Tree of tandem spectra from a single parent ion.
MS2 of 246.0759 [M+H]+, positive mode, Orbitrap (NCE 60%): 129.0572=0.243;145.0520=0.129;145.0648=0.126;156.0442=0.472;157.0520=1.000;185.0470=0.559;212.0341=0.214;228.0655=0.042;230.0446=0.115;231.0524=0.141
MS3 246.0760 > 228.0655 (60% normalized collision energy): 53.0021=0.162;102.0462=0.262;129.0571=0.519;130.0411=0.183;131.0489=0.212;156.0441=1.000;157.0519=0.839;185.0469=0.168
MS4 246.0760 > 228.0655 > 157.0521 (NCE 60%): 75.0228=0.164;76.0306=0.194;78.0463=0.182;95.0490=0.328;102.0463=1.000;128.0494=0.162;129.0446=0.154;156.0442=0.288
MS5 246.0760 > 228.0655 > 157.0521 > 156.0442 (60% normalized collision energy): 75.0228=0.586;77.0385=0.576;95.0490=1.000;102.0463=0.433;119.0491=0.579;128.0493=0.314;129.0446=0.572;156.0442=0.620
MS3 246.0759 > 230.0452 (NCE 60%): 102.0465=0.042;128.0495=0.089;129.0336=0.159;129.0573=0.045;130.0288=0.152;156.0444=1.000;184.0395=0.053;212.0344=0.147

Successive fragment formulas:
C13H12NO4+ -(H2O)-> C13H10NO3+ -(C3H3O2)-> C10H7NO+ -(H)-> C10H6NO+
C13H12NO4+ -(CH4)-> C12H8NO4+
{"formula": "C13H11NO4", "smiles": "COc1ccccc1-c1ccc(C(=O)O)c(=O)[nH]1", "name": "6-(2-methoxyphenyl)-2-oxo-1,2-dihydropyridine-3-carboxylic acid"}
